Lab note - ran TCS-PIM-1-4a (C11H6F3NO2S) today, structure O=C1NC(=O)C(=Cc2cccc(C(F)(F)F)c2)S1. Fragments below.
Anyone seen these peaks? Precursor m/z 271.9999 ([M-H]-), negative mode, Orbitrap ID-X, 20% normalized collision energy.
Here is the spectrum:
41.998[9] (CNO-)
200.998[78] (C9H4F3S-)
271.999[100] (C11H5F3NO2S-)
